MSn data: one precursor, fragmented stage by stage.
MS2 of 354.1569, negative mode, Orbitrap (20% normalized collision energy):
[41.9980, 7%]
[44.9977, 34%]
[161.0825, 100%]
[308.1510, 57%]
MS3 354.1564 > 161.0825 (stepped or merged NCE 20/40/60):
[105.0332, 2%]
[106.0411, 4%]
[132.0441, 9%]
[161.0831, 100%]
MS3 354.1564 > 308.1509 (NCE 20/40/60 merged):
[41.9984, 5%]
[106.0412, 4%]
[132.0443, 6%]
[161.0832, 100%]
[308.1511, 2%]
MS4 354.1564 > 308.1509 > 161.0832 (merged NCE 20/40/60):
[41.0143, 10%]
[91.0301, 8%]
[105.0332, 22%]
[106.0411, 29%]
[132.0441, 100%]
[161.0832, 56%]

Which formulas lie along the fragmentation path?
C18H20N5O3- -(C10H11NO3)-> C8H9N4-
C18H20N5O3- -(CH2O2)-> C17H18N5O- -(C9H9NO)-> C8H9N4-
In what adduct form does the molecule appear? [M+HCOO]-
Identify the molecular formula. C17H19N5O
Proposed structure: CCc1nc2c(NC(=O)NCCc3ccccc3)cccn2n1
Name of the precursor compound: 3-{2-ETHYL-[1,2,4]TRIAZOLO[1,5-A]PYRIDIN-8-YL}-1-(2-PHENYLETHYL)UREA
